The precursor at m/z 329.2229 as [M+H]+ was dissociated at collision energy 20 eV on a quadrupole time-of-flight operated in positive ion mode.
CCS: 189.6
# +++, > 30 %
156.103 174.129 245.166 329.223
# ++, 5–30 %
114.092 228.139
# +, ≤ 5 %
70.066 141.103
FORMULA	C20H28N2O2
GROUPS	amide; benzene ring; pyrrolidine
SMILES	CC(C)CC(=O)NCCC(=O)N1CCCC1C=Cc1ccccc1
